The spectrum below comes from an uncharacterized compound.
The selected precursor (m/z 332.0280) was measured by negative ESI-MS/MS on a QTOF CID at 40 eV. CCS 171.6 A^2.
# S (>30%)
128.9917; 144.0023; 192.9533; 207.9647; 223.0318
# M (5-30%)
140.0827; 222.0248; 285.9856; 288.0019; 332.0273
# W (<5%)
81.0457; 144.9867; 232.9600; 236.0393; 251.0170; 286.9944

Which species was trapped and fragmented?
[M-H]-
State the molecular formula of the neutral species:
C12H13ClFN3O3S
Functional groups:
alcohol, aniline nitrogen, sulfonamide, benzene ring, pyrazole, aryl fluoride, aryl chloride
Output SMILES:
Cc1cc(NS(=O)(=O)c2cc(F)cc(Cl)c2)nn1CCO
